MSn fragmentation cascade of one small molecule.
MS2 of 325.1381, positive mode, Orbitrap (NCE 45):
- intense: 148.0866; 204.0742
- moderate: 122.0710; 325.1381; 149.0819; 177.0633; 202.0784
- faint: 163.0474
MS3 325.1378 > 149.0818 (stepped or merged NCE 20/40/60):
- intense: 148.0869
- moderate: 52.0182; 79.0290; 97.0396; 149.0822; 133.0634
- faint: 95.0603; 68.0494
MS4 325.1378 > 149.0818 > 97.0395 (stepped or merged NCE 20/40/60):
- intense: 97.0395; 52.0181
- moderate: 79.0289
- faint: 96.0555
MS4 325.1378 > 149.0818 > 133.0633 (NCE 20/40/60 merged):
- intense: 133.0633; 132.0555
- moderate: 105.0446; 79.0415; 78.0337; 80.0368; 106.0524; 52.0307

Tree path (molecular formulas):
C14H16F3N6+ -(C7H7F3N2)-> C7H9N4+ -(H2N)-> C7H7N3+
1. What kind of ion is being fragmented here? [M+H]+
2. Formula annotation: C14H15F3N6
3. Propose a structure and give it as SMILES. c1(C(F)(F)F)cc(N2CCN(c3cnccn3)CC2)nc(C)n1
